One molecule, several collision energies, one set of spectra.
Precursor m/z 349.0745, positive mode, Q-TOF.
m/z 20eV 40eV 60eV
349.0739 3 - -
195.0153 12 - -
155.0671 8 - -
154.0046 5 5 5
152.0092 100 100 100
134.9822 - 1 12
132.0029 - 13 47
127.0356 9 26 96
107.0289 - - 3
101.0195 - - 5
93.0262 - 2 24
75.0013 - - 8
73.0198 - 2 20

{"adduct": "[M+H]+", "fragments": "195.0153 C4H5F2N4OS+, 152.0092 C3H4F2N3S+, 134.9822 C3HF2N2S+, 132.0029 C3H3FN3S+, 127.0356 C7H5F2+", "formula": "C13H12F4N4OS", "smiles": "CCC(NC(=O)Nc1nnc(C(F)F)s1)c1cc(F)ccc1F"}
